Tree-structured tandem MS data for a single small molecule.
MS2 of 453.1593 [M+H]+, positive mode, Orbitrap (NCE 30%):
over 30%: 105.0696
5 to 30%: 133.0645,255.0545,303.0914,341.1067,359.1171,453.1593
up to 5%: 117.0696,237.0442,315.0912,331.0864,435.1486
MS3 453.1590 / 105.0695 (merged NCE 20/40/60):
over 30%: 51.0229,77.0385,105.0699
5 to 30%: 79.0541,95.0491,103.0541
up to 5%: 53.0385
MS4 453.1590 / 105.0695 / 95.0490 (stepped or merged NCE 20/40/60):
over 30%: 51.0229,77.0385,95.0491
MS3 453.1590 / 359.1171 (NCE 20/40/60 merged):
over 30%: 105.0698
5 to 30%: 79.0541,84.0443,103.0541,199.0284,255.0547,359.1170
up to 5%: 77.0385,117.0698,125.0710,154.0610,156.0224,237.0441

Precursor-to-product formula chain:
C23H25N4O4S+, minus C15H16N4O4S gives C8H9+
C23H25N4O4S+, minus C6H6O gives C17H19N4O3S+
Question: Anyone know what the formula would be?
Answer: C23H24N4O4S
Question: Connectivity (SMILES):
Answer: Cn1c(=O)[nH]c(=O)c2c1nc(SCCc1ccccc1)n2CC(O)COc1ccccc1
